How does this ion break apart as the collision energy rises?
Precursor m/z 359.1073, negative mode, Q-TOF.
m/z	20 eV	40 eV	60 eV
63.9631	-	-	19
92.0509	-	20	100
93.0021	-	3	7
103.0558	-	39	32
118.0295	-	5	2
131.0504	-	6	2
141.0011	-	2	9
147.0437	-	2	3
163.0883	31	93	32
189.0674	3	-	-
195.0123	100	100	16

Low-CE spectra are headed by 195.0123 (C9H7O3S-); high-CE spectra are headed by 92.0509 (C6H6N-).
adduct	[M-H]-
fragments	195.0123 C9H7O3S-; 163.0883 C9H11N2O-; 92.0509 C6H6N-; 63.9631 O2S-
formula	C18H20N2O4S
smiles	C(=O)(Nc1cccc(C(=O)NCC)c1)c1ccccc1S(=O)(=O)CC
name	3-[2-(ethanesulfonyl)benzamido]-N-ethylbenzamide
